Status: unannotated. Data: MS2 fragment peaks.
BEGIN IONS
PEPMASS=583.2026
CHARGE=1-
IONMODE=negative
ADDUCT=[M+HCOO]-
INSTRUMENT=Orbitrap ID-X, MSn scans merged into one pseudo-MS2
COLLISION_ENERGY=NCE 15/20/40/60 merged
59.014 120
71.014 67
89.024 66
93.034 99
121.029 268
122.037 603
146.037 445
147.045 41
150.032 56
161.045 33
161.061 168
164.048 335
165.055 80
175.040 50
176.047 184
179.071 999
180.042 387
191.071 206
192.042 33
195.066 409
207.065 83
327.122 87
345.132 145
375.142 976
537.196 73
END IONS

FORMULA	C26H34O12
SMILES	c1(OC)cc(CC2(O)COC(c3ccc(OC4OC(CO)C(O)C(O)C4O)c(OC)c3)C2CO)ccc1O
NAME	Olivil 4'-O-beta-D-glucopyranoside
REPORTED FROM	Eucommia ulmoides, Cerbera manghas
